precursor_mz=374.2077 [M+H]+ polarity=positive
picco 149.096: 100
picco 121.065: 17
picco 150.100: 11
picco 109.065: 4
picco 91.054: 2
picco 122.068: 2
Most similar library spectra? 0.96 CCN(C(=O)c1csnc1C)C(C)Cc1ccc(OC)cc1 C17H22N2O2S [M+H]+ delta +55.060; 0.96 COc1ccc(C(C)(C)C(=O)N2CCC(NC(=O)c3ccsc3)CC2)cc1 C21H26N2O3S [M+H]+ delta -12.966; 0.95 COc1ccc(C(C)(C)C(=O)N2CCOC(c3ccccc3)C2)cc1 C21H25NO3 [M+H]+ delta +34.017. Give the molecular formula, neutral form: C20H27N3O4. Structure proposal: COc1ccc(C(C)(C)C(=O)N2CCOC(c3noc(C(C)C)n3)C2)cc1. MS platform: Bruker timsTOF Pro 2. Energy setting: 40 eV. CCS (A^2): 186.2.
